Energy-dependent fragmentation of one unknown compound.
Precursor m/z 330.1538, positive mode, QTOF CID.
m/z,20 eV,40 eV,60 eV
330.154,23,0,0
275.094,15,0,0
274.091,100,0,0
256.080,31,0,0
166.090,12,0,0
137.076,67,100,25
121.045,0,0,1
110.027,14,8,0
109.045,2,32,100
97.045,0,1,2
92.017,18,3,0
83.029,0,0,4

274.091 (C12H17FNO3S+) rules the low-energy spectrum, and 109.045 (C7H6F+) rules the high-energy one.
Q: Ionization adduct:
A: [M+H]+
Q: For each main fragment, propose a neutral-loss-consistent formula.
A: 274.091 C12H17FNO3S+; 256.080 C12H15FNO2S+; 166.090 C6H16NO2S+; 137.076 C9H10F+; 110.027 C2H8NO2S+; 109.045 C7H6F+; 92.017 C2H6NOS+
Q: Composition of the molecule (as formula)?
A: C16H24FNO3S
Q: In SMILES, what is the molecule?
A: CC(C)(C(=O)NCCS(=O)(=O)C(C)(C)C)c1ccc(F)cc1
